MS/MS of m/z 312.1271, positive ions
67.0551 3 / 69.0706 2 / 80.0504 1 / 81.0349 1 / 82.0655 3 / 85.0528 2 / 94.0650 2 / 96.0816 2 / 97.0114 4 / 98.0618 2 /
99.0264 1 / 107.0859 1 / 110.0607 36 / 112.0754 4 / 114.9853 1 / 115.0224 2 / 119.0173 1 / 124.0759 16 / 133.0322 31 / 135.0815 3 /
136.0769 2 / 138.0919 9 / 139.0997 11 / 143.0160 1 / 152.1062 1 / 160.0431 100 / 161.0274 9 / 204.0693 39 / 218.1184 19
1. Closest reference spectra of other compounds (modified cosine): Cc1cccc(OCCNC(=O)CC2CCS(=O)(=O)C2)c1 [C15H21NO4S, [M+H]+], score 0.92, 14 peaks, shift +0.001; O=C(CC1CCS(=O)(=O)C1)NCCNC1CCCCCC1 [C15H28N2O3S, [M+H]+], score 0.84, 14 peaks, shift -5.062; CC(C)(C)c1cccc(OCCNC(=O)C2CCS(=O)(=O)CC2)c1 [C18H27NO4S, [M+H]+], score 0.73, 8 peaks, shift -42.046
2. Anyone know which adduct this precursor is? [M+H]+
3. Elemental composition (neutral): C15H21NO4S
4. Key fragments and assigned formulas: 204.0693 C8H14NO3S+; 160.0431 C6H10NO2S+; 110.0607 C6H8NO+
5. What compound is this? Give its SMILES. c1(C)ccc(OCCNC(=O)CC2CCS(=O)(=O)C2)cc1
6. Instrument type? Bruker timsTOF Pro 2
7. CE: 40 eV
8. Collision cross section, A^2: 176.2
